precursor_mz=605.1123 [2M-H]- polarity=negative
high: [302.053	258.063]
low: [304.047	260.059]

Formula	C12H17NO4S2
Fragments	302.053 C12H16NO4S2-, 258.063 C11H16NO2S2-
Smiles	CCc1ccc(S(=O)(=O)N2CC(C)C(C(=O)O)C2)s1
Name	rac-(3R,4R)-1-[(5-ethylthiophen-2-yl)sulfonyl]-4-methylpyrrolidine-3-carboxylic acid
Instrument	Bruker timsTOF Pro 2
Collision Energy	40 eV
Ccs	225.2
